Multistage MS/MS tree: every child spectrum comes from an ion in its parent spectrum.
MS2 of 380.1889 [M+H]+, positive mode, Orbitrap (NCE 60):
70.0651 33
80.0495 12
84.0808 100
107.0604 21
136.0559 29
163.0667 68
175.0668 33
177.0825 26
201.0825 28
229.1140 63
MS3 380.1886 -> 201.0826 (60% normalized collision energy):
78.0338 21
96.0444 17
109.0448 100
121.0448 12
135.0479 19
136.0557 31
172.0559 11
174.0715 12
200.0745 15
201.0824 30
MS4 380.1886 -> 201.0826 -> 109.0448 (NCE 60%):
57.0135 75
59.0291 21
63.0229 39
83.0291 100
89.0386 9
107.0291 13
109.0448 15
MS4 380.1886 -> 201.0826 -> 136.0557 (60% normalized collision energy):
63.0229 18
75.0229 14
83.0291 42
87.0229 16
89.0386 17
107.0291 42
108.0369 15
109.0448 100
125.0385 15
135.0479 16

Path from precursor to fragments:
C21H23FN5O+ -(C9H13N3O)-> C12H10FN2+
1. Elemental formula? C21H22FN5O
2. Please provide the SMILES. O=C(CCc1cncnc1)N1CCCCC1c1ncc(-c2cccc(F)c2)[nH]1
